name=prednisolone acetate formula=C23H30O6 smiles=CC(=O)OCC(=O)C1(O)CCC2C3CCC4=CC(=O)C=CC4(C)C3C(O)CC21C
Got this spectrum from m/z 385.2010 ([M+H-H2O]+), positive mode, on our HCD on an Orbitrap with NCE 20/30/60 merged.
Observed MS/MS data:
medium at m/z 135.0805 [C9H11O+], 289.1599 [C21H21O+].
large at m/z 147.0807 [C10H11O+], 121.0650 [C8H9O+], 43.0179 [C2H3O+], 171.0810 [C12H11O+], 173.0966 [C12H13O+], 223.1124 [C16H15O+].
